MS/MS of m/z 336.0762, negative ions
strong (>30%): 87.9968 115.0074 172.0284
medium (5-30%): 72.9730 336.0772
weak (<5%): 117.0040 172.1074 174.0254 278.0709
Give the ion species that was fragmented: [M-H]-
Exact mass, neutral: 337.0829
Possible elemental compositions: C15H16ClN3O4 (+1.6 ppm), C13H15N5O4S (-3.0 ppm), C9H21Cl2N3O6 (+8.1 ppm); 84 CHNOPSFCl formulas within 10 ppm
Which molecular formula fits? C15H16ClN3O4
Note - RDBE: 9
Structure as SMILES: O(CC(=O)O)c1ccc(CN(C)C(=O)c2c(Cl)cnn2C)cc1
MS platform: Bruker timsTOF Pro 2
Which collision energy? 20/40/60 eV combined
Collision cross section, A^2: 179.2
